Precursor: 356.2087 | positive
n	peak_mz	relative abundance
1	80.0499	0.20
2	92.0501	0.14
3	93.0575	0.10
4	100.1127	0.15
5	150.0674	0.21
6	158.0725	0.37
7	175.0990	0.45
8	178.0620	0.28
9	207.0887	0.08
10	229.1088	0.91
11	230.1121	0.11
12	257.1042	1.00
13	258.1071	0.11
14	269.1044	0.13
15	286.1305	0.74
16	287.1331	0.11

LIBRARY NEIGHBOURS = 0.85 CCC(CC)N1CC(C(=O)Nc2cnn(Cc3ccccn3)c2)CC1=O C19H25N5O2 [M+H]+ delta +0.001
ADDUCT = [M+H]+
FORMULA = C19H25N5O2
FRAGMENTS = 286.1305 C14H16N5O2+; 257.1042 C13H13N4O2+; 229.1088 C12H13N4O+
RDBE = 10
GROUPS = amide, lactam, pyridine, pyrazole
SMILES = CCC(CC)N1CC(C(=O)Nc2cnn(Cc3ccncc3)c2)CC1=O
INSTRUMENT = Bruker timsTOF Pro 2
COLLISION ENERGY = 40 eV
CCS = 179.9
